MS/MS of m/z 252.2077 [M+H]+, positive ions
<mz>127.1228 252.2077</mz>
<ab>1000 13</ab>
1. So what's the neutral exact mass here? 251.1998
2. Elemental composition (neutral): C14H25N3O
3. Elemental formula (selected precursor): C14H26N3O+
4. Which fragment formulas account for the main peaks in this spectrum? 127.1228 C7H15N2+
5. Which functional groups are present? tertiary amine; urea; piperazine
6. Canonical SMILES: C1CCC(NC(=O)N2CCN(C3CC3)CC2)CC1
7. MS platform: Orbitrap ID-X
8. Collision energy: 15% (normalized)
